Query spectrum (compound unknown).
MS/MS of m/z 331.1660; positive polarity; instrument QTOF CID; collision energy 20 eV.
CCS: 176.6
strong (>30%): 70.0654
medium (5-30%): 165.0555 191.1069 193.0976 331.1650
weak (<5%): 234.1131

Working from [M+H]+: M = 331.1660 - 1.0073 = 330.1587 Da.
How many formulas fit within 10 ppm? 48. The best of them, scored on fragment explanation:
C11H22N8O2S +0.2 ppm, 100%
C15H23FN2O5 -1.1 ppm, 100%
C18H22N2O4 +2.3 ppm, 100%
Tied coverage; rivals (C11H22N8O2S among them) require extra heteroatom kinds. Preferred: C18H22N2O4, +2.3 ppm, RDBE 9.
Formulas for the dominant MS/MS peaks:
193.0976 C10H13N2O2+, loss of C8H10O2
191.1069 C12H15O2+, loss of C6H8N2O2
70.0654 C4H8N+, loss of C14H15NO4; pyrrolinium (proline/pyrrolidine immonium)
Candidate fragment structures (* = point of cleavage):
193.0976 *C1CCCN1C(=O)NCc1ccoc1
191.1069 *CCCC(*)c1ccc(OC)c(OC)c1
70.0654 *C1CCCN1*
This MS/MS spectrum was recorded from COc1ccc(C2CCCN2C(=O)NCc2ccoc2)cc1OC, which has the formula C18H22N2O4.
